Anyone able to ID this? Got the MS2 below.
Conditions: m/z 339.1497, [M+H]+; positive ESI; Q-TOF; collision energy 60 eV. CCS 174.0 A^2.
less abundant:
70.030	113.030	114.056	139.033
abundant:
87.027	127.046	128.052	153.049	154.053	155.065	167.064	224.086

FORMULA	C15H22N4O3S
SMILES	Cc1nc(N2CCN(C(=O)C(=O)N3CCOCC3)CC2)sc1C
